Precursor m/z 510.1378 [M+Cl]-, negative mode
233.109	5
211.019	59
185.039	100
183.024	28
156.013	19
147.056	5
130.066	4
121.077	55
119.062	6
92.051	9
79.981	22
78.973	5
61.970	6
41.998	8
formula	C25H25N5O3S
precursor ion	C25H25ClN5O3S-
fragments	156.013 C6H6NO2S-; 121.077 C7H9N2-; 119.062 C7H7N2-; 79.981 H2NO2S-; 41.998 CNO-
diagnostic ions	41.998 = cyanate
smiles	NS(=O)(=O)c1cccc(CNC(=O)NCc2cn(Cc3ccccc3)nc2-c2ccccc2)c1
instrument	Orbitrap ID-X
collision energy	NCE 60
